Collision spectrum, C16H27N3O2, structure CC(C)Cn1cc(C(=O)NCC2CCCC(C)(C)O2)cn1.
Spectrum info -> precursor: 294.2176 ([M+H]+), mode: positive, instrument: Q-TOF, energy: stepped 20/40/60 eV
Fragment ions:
67.0544:2[C5H7+] 95.0245:100[C4H3N2O+] 109.1015:13[C8H13+] 126.1284:5[C8H16N+] 151.0873:79[C8H11N2O+] 168.1136:3[C8H14N3O+] 276.2075:11[C16H26N3O+] 294.2183:51[C16H28N3O2+]
Ion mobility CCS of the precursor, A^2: 177.5
